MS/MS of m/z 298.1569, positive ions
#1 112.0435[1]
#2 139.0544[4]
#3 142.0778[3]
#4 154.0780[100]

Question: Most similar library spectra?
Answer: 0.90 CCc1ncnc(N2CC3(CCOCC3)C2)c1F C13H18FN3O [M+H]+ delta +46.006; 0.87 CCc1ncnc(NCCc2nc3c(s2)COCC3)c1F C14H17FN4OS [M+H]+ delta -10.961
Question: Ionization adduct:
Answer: [M+H]+
Question: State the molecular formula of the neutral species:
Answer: C14H20FN3O3
Question: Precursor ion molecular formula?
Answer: C14H21FN3O3+
Question: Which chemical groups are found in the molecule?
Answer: carboxylic acid, pyrimidine, aryl fluoride
Question: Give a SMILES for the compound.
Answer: C1CC(C(CNc2ncnc(CC)c2F)C(=O)O)CCO1
Question: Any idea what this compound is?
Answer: 3-[(6-ethyl-5-fluoropyrimidin-4-yl)amino]-2-(oxan-4-yl)propanoic acid
Question: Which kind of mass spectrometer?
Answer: Bruker timsTOF Pro 2
Question: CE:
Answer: 40 eV
Question: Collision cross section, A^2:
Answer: 171.0
